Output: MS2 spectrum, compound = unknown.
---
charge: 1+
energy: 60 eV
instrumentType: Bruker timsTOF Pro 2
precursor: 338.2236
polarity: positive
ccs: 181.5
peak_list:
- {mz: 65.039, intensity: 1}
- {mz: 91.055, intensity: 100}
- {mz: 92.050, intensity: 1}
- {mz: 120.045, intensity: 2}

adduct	[M+H]+
neutral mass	337.2154
precursor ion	C21H28N3O+
fragments	91.055 C7H7+
diagnostic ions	91.055 = benzyl/tropylium
formula	C21H27N3O
rdbe	10
groups	amide, tertiary amine, benzene ring, pyridine, piperidine
smiles	c1ncccc1CC(=O)N(C)C1CCN(Cc2ccccc2)CC1C
